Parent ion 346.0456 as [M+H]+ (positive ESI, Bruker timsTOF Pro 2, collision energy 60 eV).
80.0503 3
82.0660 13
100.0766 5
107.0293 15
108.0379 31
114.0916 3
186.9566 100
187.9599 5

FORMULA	C14H17BrFNO3
PRECURSOR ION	C14H18BrFNO3+
RDBE	6
SMILES	COC1CC(CO)N(C(=O)Cc2cc(F)ccc2Br)C1
